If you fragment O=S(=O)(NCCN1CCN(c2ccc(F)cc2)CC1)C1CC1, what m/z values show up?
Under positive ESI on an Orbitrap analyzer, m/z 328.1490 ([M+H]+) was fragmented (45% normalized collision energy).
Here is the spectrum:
abundant, above 30% of base peak: 84.0805, 112.1118, 148.0425, 150.0712, 207.1294, 328.1497
less abundant, 5-30%: 122.0396, 138.0710, 178.0900, 181.1131, 191.0849, 193.1137
